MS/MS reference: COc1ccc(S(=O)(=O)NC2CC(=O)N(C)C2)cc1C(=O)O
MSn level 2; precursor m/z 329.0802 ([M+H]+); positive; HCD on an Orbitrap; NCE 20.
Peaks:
STRONG [> 30 %]	329.080 [C13H17N2O6S+]
MEDIUM [5–30 %]	199.006 [C8H7O4S+], 311.070 [C13H15N2O5S+]
WEAK [≤ 5 %]	69.045 [C3H5N2+], 84.044 [C4H6NO+], 96.044 [C5H6NO+], 215.001 [C8H7O5S+], 269.060 [C11H13N2O4S+]
